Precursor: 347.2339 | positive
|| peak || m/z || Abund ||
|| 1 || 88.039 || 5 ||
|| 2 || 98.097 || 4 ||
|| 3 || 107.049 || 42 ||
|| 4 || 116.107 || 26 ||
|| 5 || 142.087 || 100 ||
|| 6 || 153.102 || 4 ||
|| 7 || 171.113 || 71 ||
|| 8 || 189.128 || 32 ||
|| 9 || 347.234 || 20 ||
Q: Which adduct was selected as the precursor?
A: [M+H]+
Q: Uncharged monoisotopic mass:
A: 346.2256
Q: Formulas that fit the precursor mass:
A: C20H30N2O3 (+2.8 ppm), C25H30O (-8.8 ppm), C17H32ClFN4 (-9.6 ppm); 20 CHNOPSFCl formulas within 10 ppm
Q: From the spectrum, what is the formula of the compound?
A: C20H30N2O3
Q: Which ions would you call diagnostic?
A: 107.049 = hydroxybenzyl
Q: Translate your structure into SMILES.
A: CN(CC1CC(O)C1)C(=O)NCc1ccc(OC2CCCCC2)cc1
Q: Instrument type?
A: Bruker timsTOF Pro 2
Q: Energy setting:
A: 20 eV
Q: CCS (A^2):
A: 196.4
